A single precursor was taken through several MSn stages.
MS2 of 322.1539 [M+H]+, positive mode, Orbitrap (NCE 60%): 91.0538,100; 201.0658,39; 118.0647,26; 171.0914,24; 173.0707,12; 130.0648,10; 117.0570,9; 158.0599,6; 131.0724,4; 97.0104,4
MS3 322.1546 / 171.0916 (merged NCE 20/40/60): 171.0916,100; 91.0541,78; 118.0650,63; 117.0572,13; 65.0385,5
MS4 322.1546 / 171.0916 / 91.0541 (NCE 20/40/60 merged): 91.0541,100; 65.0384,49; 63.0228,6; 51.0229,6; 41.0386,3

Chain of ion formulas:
C19H20N3O2+, minus C8H9NO2 gives C11H11N2+, minus C4H4N2 gives C7H7+
formula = C19H19N3O2
smiles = c1(-c2ccccc2)cnc(C(C)NC(=O)OCc2ccccc2)[nH]1
